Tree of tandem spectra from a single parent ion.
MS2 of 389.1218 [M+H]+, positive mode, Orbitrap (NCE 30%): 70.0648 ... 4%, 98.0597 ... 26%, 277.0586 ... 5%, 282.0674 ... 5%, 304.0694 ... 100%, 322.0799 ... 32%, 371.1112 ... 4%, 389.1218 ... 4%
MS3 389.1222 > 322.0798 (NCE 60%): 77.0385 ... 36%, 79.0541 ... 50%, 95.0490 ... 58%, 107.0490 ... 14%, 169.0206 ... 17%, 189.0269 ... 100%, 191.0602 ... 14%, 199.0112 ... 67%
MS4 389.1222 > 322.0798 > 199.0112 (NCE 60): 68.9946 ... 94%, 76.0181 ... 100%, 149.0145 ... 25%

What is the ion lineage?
C19H16F3N4O2+ -(C4H5N)-> C15H11F3N3O2+ -(C7H9NO)-> C8H2F3N2O+
What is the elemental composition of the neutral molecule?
C19H15F3N4O2
SMILES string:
N#Cc1cc(C(=O)Nc2cccc(CN3CCCC3=O)c2)cnc1C(F)(F)F
